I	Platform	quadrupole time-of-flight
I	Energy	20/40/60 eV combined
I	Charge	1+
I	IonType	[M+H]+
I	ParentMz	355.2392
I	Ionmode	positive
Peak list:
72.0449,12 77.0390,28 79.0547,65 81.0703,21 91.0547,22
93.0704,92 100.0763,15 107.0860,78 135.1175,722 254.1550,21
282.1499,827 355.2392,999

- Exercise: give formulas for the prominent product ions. 282.1499 C18H20NO2+; 135.1175 C10H15+; 107.0860 C8H11+; 93.0704 C7H9+; 79.0547 C6H7+
- Fingerprint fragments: 77.0390 = phenyl
- Empirical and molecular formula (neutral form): C22H30N2O2
- What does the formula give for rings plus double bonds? 9
- Groups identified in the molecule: amide, benzene ring
- Best-matching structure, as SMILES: CCN(CC)C(=O)c1cccc(NC(=O)C23CC4CC(CC(C4)C2)C3)c1
